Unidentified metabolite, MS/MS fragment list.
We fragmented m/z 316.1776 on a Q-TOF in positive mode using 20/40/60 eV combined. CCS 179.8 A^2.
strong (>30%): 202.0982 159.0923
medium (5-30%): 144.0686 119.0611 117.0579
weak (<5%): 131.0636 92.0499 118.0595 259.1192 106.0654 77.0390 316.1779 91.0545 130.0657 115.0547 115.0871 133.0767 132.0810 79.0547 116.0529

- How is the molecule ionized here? [M+H]+
- Neutral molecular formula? C16H21N5O2
- Identify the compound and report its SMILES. CCN1CN(C(=O)NCCc2nn(C)c3ccccc23)CC1=O
